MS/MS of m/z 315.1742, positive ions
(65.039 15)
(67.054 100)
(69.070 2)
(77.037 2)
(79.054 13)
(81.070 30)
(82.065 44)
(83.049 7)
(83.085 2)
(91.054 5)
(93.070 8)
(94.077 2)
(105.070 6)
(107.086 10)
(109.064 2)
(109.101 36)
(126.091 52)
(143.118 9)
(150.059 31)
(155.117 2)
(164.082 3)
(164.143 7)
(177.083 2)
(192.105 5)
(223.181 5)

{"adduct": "[M+H]+", "neutral_mass": "314.1664", "candidate_formulas": "C15H26N2O3S (+1.6 ppm), C11H26N2O8 (-6.3 ppm), C13H25F3N2OS (+9.4 ppm); 33 CHNOPSFCl formulas within 10 ppm", "formula": "C15H26N2O3S", "fragments": "150.059 C5H12NO2S+; 126.091 C7H12NO+; 109.101 C8H13+; 82.065 C5H8N+; 81.070 C6H9+; 79.054 C6H7+; 67.054 C5H7+; 65.039 C5H5+", "name": "rac-2-(1-{2-[(1R,2R)-[1,1'-bi(cyclopropane)]-2-yl]ethanesulfonyl}piperidin-4-yl)acetamide", "smiles": "NC(=O)CC1CCN(S(=O)(=O)CCC2CC2C2CC2)CC1", "instrument": "Bruker timsTOF Pro 2", "collision_energy": "40 eV", "ccs": "171.8"}
